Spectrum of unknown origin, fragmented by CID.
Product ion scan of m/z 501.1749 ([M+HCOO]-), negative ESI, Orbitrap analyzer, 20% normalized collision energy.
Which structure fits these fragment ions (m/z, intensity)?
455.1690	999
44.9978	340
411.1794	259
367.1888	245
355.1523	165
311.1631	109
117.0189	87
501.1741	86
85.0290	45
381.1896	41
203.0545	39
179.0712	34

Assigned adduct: [M+HCOO]-. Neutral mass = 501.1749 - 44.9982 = 456.1767 Da.
5 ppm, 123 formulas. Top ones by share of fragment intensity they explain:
C24H31F3OS2 -0.3 ppm, 100%
C18H25FN6O7 -0.4 ppm, 100%
C25H28O8 -3.8 ppm, 100%
Coverage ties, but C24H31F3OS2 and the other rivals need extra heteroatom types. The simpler C25H28O8 is right (-3.8 ppm; RDBE 12).
Candidate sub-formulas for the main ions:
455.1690 C25H27O8-, loss of formic acid from the adduct (CH2O2)
411.1794 C24H27O6-, loss of C2H2O4
367.1888 C23H27O4-, loss of C3H2O6
355.1523 C21H23O5-, loss of C5H6O5
44.9978 CHO2-, loss of C25H28O8
What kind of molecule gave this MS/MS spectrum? Organoheterocyclic compounds / Furopyrans
Structure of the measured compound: Dehydroaustinol, C25H28O8, O=C1C=CC2(CCC3(C)C4(OC56C(=O)OC(C)(C(=C)C53C(=O)OC6C)C4O)C2=C)C(C)(C)O1.
